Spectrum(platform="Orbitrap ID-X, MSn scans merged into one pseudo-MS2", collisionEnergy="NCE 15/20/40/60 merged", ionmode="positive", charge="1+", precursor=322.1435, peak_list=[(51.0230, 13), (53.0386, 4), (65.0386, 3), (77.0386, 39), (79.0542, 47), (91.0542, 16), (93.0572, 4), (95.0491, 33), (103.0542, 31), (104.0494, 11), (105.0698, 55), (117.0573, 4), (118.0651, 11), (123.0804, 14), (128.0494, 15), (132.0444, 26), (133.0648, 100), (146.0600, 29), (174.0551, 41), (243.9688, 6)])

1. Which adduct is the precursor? [M+H]+
2. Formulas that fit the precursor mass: C18H21F2NS (-0.2 ppm), C20H19NO3 (-0.8 ppm), C15H20ClN5O (+1.8 ppm), C15H22F3NOS (-3.7 ppm), C8H22F2N5O4P (-4.7 ppm); 21 CHNOPSFCl formulas within 5 ppm
3. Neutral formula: C20H19NO3
4. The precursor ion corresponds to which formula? C20H20NO3+
5. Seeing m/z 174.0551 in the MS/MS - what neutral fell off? C10H12O
6. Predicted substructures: carboxylic acid, ketone, benzene ring, indole
7. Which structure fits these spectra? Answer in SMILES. Cc1cc(C)ccc1C(=O)CC(C(=O)O)c1c[nH]c2ccccc12
8. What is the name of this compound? Auxinole
